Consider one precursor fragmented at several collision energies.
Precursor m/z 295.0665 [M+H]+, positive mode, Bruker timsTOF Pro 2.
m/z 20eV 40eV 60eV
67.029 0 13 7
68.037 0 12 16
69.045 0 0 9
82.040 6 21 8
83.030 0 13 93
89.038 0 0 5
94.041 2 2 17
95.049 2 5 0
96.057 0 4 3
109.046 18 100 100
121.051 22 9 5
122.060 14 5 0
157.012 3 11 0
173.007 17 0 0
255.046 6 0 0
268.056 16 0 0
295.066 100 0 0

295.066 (C12H12FN4O2S+) dominates at low energy and 109.046 (C7H6F+) at high energy.
FRAGMENTS	268.056 C11H11FN3O2S+, 173.007 C7H6FO2S+, 157.012 C7H6FOS+, 109.046 C7H6F+, 82.040 C3H4N3+, 68.037 C3H4N2+, 67.029 C3H3N2+
FORMULA	C12H11FN4O2S
SMILES	Cc1cc(F)cc(S(=O)(=O)Nc2cnn(CC#N)c2)c1
